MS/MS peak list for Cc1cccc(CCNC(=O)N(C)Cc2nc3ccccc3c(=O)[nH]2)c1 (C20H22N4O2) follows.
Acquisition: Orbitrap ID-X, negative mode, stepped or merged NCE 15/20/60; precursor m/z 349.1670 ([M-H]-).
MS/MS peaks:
strong (>30%): 188.0822 [C10H10N3O-]
medium (5-30%): 41.9981 [CNO-] 145.0401 [C8H5N2O-]
weak (<5%): 158.0480 [C9H6N2O-] 349.1668 [C20H21N4O2-]
